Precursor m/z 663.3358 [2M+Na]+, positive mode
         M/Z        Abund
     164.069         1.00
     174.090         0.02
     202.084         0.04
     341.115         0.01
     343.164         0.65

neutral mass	320.1736
formula	C17H24N2O4
groups	amide; alcohol; methoxy; benzene ring; piperidine
smiles	COc1ccc(CN(C)C(=O)C2(O)CCCN(C(C)=O)C2)cc1
name	1-acetyl-3-hydroxy-N-[(4-methoxyphenyl)methyl]-N-methylpiperidine-3-carboxamide
instrument	Bruker timsTOF Pro 2
collision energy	60 eV
ccs	237.2
